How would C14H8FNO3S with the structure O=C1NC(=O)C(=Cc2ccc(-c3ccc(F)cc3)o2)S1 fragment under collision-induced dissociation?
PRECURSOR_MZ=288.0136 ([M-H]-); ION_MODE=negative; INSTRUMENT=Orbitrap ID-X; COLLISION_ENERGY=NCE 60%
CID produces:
mz,intensity
41.9982,100
94.0295,4
185.0403,12
216.0045,16
217.0117,3
